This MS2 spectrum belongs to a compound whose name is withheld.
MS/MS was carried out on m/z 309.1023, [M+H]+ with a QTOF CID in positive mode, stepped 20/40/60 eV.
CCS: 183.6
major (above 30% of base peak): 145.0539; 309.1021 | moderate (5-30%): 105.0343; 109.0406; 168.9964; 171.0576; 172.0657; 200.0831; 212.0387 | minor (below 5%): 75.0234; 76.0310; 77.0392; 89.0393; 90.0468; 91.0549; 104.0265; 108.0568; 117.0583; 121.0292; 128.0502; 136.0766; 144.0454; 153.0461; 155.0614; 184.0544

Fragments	212.0387 C9H10NO3S+, 200.0831 C11H10N3O+, 171.0576 C7H11N2OS+, 168.9964 C7H5O3S+, 109.0406 C5H5N2O+, 105.0343 C7H5O+, 77.0392 C6H5+
Formula	C13H16N4O3S
Rdbe	8
Smiles	CCNS(=O)(=O)c1cccc(C(=O)Nc2cnn(C)c2)c1
